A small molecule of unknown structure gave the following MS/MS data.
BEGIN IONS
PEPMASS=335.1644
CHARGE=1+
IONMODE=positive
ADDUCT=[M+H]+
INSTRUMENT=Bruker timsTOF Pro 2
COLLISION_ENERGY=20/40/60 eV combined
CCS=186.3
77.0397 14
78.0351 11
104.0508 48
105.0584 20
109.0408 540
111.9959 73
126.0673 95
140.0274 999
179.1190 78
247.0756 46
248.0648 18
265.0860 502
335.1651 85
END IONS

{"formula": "C17H23ClN4O", "smiles": "C(C)C(CC)n1nc(C)cc1C(=O)NC(C)c1ccc(Cl)cn1", "name": "N-[(1S)-1-(5-chloropyridin-2-yl)ethyl]-3-methyl-1-(pentan-3-yl)-1H-pyrazole-5-carboxamide"}
